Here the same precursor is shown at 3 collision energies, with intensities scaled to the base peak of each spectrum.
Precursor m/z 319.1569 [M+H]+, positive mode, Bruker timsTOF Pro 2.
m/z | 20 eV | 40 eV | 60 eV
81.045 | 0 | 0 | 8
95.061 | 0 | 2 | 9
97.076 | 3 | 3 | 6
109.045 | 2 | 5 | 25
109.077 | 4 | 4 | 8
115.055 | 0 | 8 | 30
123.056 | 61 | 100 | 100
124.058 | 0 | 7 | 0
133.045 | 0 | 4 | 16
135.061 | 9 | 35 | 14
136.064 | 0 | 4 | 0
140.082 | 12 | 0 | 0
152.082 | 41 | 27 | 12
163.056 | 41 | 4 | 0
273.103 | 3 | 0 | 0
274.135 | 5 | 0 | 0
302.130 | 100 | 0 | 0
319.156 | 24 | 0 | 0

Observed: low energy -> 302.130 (C16H17FN3O2+) base peak; high energy -> 123.056 (C6H7N2O+) base peak.
Determine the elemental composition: C16H19FN4O2. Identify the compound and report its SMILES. Cc1cc(C(=O)NCC(Cc2ccc(F)cc2)C(N)=O)n(C)n1.
